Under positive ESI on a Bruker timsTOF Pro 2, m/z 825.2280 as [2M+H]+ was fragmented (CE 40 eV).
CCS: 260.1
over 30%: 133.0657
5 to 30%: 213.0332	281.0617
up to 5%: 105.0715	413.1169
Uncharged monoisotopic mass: 412.1093
Annotate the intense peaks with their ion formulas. 213.0332 C8H9N2O3S+, 133.0657 C9H9O+
What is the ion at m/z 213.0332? C8H9N2O3S+
Elemental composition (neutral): C21H20N2O5S
Compute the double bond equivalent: 13
Inferred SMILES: c1(C(=O)NC2CCOc3ccccc32)cccc(S(=O)(=O)NCc2ccco2)c1
What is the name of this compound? N-(3,4-dihydro-2H-1-benzopyran-4-yl)-3-{[(furan-2-yl)methyl]sulfamoyl}benzamide
